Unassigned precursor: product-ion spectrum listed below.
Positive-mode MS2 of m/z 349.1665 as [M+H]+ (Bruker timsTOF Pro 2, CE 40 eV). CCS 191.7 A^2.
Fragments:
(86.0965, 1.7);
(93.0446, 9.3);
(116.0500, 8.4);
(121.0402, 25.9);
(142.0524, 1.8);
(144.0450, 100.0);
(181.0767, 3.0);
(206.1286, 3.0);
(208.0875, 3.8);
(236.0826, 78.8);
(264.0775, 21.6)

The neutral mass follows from [M+H]+ as 349.1665 - 1.0073 = 348.1592 Da.
Mass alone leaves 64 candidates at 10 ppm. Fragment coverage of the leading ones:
C20H20N4O2 +1.7 ppm, 100%
C18H25N2O3P -3.0 ppm, 100%
C15H21ClN8 +4.2 ppm, 99%
C13H17FN10O +6.1 ppm, 100%
Fragment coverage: C20H20N4O2 equals C18H25N2O3P. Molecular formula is C20H20N4O2 (+1.7 ppm, RDBE 13).
Breaking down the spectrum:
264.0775 C15H10N3O2+, loss of piperidine (C5H11N)
236.0826 C14H10N3O+, loss of C6H11NO
208.0875 C13H10N3+, loss of C7H11NO2
206.1286 C11H16N3O+, loss of C9H5NO
144.0450 C9H6NO+, loss of C11H15N3O
121.0402 C6H5N2O+, loss of C14H16N2O
116.0500 C8H6N+, loss of C12H15N3O2
93.0446 C5H5N2+, loss of C15H16N2O2
Bond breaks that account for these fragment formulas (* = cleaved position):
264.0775 *C(=O)c1ccc(NC(=O)c2cccc3cc[nH]c23)cn1
236.0826 *c1ccc(NC(=O)c2cccc3cc[nH]c23)cn1
206.1286 *Nc1ccc(C(=O)N2CCCCC2)nc1
144.0450 *C(=O)c1cccc2cc[nH]c12
On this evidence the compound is N-[6-(piperidine-1-carbonyl)pyridin-3-yl]-1H-indole-7-carboxamide (C20H20N4O2), SMILES O=C(Nc1ccc(C(=O)N2CCCCC2)nc1)c1cccc2cc[nH]c12.
